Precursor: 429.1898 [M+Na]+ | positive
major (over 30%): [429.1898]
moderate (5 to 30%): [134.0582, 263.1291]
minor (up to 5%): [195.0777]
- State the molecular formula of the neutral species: C23H26N4O3
- Annotated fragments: 263.1291 C16H15N4+; 134.0582 C6H9NNaO+
- What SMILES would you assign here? COc1ccccc1OCC(=O)N1CC2CN(c3nc4ccccc4n3C)CC2C1
- Instrument: Orbitrap ID-X
- Energy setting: stepped or merged NCE 20/45/60
